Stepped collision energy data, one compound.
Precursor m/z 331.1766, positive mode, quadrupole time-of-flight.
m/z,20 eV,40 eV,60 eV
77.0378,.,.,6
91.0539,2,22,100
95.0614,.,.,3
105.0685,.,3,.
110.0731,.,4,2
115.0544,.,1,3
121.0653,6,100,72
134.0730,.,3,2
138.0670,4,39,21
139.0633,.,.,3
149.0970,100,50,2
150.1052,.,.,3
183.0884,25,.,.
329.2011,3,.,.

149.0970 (C10H13O+) dominates at low energy and 91.0539 (C7H7+) at high energy.
1. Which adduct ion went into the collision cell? [M+H]+
2. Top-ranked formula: C17H22N4O3
3. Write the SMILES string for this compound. N(C(=O)C(=O)NC(C)(C)c1ccccc1OC)c1cc(C)n(C)n1
